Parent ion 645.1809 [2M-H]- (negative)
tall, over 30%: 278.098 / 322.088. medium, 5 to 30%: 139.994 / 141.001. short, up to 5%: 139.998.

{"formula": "C14H17N3O4S", "fragments": "141.001 C6H5O2S-", "smiles": "CCn1nc(C)c(NS(=O)(=O)c2ccc(C(=O)O)cc2)c1C", "instrument": "Bruker timsTOF Pro 2", "collision_energy": "stepped 20/40/60 eV", "ccs": "241.0"}
